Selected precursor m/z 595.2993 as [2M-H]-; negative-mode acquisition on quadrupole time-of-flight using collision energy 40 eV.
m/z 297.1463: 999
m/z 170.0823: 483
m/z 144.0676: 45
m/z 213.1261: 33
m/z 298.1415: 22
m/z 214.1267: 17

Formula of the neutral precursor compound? C14H22N2O5
Structure, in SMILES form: O=C(O)CC1CN(C(=O)CN2CCCCCC2=O)CCO1
